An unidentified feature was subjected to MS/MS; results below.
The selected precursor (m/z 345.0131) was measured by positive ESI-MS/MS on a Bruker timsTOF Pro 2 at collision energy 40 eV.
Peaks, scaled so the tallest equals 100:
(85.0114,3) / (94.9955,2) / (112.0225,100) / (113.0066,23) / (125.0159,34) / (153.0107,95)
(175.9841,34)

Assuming [M+H]+, subtracting the adduct gives 345.0131 - 1.0073 = 344.0058 Da for the neutral.
Mass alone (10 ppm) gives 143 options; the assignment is C13H13ClN2O3S2, error +0.6 ppm, RDBE 8.
Given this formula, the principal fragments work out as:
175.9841 C5H6NO2S2+, loss of C8H8ClNO
153.0107 C8H6ClO+, loss of C5H8N2O2S2
125.0159 C7H6Cl+, loss of C6H8N2O3S2; chlorobenzyl
112.0225 C5H6NS+, loss of C8H8ClNO3S
85.0114 C4H5S+, loss of C9H9ClN2O3S
Confirmed: Cc1c(Cl)cccc1C(=O)NCc1ccc(S(N)(=O)=O)s1 (C13H13ClN2O3S2).
